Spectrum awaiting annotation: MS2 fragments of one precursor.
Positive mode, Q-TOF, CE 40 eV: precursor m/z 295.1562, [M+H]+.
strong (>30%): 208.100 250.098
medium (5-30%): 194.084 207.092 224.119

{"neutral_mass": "294.1481", "formula": "C17H18N4O", "rdbe": "11", "smiles": "CCNC(=O)NCc1ccc(-n2cnc3ccccc32)cc1"}
